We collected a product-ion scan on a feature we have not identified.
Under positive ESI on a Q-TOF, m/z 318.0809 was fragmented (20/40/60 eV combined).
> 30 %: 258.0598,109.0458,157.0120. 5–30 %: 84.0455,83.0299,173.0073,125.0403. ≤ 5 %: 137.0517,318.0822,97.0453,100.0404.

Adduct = [M+H]+
Precursor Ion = C13H17FNO5S+
Diagnostic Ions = 109.0458 = fluorobenzyl
Formula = C13H16FNO5S
Smiles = COC(=O)C1CN(S(=O)(=O)c2ccc(C)cc2F)CCO1
